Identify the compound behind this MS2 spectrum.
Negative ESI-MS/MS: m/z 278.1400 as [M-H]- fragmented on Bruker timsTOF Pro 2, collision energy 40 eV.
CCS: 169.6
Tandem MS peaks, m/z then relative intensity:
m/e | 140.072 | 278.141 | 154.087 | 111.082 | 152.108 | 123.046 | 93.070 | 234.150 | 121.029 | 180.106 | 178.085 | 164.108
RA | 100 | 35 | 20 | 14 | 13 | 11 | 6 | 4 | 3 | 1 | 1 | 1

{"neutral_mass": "279.1471", "precursor_ion": "C15H20NO4-", "fragments": "154.087 C8H12NO2-; 152.108 C9H14NO-; 140.072 C7H10NO2-; 123.046 C7H7O2-; 111.082 C7H11O-", "formula": "C15H21NO4", "rdbe": "6", "groups": "carboxylic acid; amide", "smiles": "O=C(NC1CC2CC2(C(=O)O)C1)C1CC2CCC(C1)O2"}
